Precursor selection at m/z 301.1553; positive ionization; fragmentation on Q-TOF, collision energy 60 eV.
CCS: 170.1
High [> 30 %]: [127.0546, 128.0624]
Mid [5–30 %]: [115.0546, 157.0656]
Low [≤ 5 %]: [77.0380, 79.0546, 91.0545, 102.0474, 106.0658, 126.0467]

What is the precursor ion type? [M+H]+
Candidate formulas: C14H21FN2O4 (-1.7 ppm), C17H20N2O3 (+2.1 ppm), C16H25ClO3 (-4.0 ppm), C11H22F2N2O5 (-5.5 ppm); 33 CHNOPSFCl formulas within 10 ppm
Molecular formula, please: C17H20N2O3
Exercise: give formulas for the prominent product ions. 157.0656 C11H9O+; 128.0624 C10H8+; 127.0546 C10H7+
Unsaturation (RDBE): 9
Inferred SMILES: O=C(NCC1(O)CCC1)NC(c1ccccc1)c1ccco1
